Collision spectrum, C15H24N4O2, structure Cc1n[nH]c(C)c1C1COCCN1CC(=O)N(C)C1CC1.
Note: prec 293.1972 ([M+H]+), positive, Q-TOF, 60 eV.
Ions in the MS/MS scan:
> 30 %:
109.077 [C6H9N2+]
5–30 %:
98.061 [C5H8NO+]; 123.092 [C7H11N2+]; 134.073 [C7H8N3+]; 84.081 [C5H10N+]; 150.103 [C8H12N3+]; 121.077 [C7H9N2+]; 82.066 [C5H8N+]; 68.050 [C4H6N+]; 94.066 [C6H8N+]; 148.088 [C8H10N3+]
≤ 5 %:
80.050 [C5H6N+]; 139.087 [C7H11N2O+]; 108.069 [C6H8N2+]; 151.111; 178.099 [C9H12N3O+]; 138.080 [C7H10N2O+]; 92.050 [C6H6N+]; 133.077 [C8H9N2+]
